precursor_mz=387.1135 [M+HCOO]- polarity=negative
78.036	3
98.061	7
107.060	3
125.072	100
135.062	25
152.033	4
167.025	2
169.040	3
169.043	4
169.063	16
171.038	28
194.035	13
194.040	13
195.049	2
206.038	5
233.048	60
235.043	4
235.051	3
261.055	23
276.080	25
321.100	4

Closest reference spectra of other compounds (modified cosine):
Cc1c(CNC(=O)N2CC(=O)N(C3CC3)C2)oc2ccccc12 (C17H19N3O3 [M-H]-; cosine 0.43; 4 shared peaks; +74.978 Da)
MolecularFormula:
C16H20ClFN2O3
Inferred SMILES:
CC(C)(C(=O)N1CCCC(O)(C(N)=O)C1)c1ccc(Cl)cc1F
Which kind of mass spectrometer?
Bruker timsTOF Pro 2
CE:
40 eV
CCS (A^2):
182.2
